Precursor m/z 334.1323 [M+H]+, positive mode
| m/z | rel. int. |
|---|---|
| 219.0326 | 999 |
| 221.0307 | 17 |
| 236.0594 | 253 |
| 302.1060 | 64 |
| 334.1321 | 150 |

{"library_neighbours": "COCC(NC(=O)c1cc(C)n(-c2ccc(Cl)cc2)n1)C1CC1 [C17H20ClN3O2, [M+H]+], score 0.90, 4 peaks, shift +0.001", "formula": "C17H20ClN3O2", "fragments": "302.1060 C16H17ClN3O+, 236.0594 C11H11ClN3O+, 219.0326 C11H8ClN2O+", "groups": "amide; methoxy; benzene ring; pyrazole; aryl chloride", "smiles": "c1(Cl)ccccc1-c1nn(C)cc1C(=O)NC(COC)C1CC1", "name": "3-(2-chlorophenyl)-N-(1-cyclopropyl-2-methoxyethyl)-1-methyl-1H-pyrazole-4-carboxamide", "instrument": "Bruker timsTOF Pro 2", "collision_energy": "20 eV"}
